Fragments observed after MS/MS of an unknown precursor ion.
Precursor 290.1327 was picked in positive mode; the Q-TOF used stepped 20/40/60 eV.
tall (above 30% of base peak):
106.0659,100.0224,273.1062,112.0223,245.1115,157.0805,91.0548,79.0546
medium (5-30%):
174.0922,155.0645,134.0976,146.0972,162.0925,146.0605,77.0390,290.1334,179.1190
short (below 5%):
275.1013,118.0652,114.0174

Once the [M+H]+ adduct is accounted for, M = 290.1327 - 1.0073 = 289.1254 Da.
Neutral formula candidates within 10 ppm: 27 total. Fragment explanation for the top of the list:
C15H19N3OS +1.9 ppm, 99%
C12H20FN3O2S -2.1 ppm, 93%
C13H24NO2PS -3.8 ppm, 82%
C8H16FN9S +7.2 ppm, 82%
The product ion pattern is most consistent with C15H19N3OS (mass error +1.9 ppm, RDBE 8).
Peak-by-peak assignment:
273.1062 C15H17N2OS+, loss of ammonia (H3N)
245.1115 C14H17N2S+, loss of formamide (or NH3 + CO) (CH3NO)
157.0805 C7H13N2S+, loss of C8H7NO
112.0223 C5H6NS+, loss of C10H14N2O
106.0659 C7H8N+, loss of C8H12N2OS
100.0224 C4H6NS+, loss of C11H14N2O
91.0548 C7H7+, loss of C8H13N3OS; benzyl/tropylium
Fragment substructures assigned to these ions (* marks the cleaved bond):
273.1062 *C(C(=O)N(CC)CCc1nccs1)c1ccccc1
157.0805 *N(CC)CCc1nccs1
112.0223 *CCc1nccs1
106.0659 *C(N)c1ccccc1
Our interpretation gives 2-amino-N-ethyl-2-phenyl-N-[2-(1,3-thiazol-2-yl)ethyl]acetamide (C15H19N3OS): c1(CCN(CC)C(=O)C(N)c2ccccc2)nccs1
